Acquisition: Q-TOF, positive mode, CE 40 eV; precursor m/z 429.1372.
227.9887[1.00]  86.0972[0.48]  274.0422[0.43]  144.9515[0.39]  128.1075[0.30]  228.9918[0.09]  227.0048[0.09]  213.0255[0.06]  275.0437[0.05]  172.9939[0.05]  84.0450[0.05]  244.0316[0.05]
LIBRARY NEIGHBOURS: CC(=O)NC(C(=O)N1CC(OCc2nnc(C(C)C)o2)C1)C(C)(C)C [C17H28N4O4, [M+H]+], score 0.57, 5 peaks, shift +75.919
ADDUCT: [M+H]+
NEUTRAL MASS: 428.1285
CANDIDATE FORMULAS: C15H26ClFN4O5S (+0.6 ppm), C25H21N2O3P (+2.2 ppm), C17H22F5N2O3P (+2.6 ppm), C18H25ClN4O4S (+3.3 ppm); 242 CHNOPSFCl formulas within 10 ppm
FORMULA: C18H25ClN4O4S
GROUPS: amide; thiophene; aryl chloride
SMILES: CC(=O)NC(C(=O)N1CC(CNC(=O)c2cc(Cl)cs2)(C(N)=O)C1)C(C)(C)C
